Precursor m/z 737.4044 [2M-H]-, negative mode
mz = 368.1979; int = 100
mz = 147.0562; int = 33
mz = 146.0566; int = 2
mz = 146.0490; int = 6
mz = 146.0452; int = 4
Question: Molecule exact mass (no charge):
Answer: 369.2052
Question: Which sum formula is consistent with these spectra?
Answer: C21H27N3O3
Question: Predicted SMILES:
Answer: c1(O)ccc(-c2noc(C3CCC(NC(=O)C4CCCC4)CC3)n2)cc1C
Question: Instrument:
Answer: Bruker timsTOF Pro 2
Question: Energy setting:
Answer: 20/40/60 eV combined
Question: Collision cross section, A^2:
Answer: 282.4
